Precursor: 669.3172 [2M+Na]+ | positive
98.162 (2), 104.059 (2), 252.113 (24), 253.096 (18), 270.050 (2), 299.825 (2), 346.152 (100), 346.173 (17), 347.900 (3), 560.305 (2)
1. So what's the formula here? C19H21N3O2
2. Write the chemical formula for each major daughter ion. 252.113 C15H14N3O+
3. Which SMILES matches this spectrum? CN1C(=O)CCC(C(=O)NCc2cccnc2)C1c1ccccc1
4. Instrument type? Bruker timsTOF Pro 2
5. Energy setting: 60 eV
6. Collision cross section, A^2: 259.1
